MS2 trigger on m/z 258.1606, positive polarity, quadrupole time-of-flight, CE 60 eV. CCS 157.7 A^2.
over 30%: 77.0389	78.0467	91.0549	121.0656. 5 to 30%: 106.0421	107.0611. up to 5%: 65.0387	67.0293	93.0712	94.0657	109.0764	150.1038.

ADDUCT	[M+H]+
NEUTRAL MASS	257.1528
CANDIDATE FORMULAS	C7H21ClFN7 (+0.9 ppm), C15H19N3O (+2.0 ppm), C12H20FN3O2 (-2.5 ppm), C10H19F4N3 (+7.1 ppm), C8H16FN9 (+8.0 ppm); 8 CHNOPSFCl formulas within 10 ppm
FORMULA	C15H19N3O
FRAGMENTS	121.0656 C8H9O+, 107.0611 C6H7N2+, 91.0549 C7H7+, 78.0467 C6H6+, 77.0389 C6H5+
DIAGNOSTIC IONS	121.0656 = methoxybenzyl, 91.0549 = benzyl/tropylium, 77.0389 = phenyl
GROUPS	methoxy; benzene ring; pyrimidine
SMILES	COc1ccc(CN(C)c2nc(C)cc(C)n2)cc1
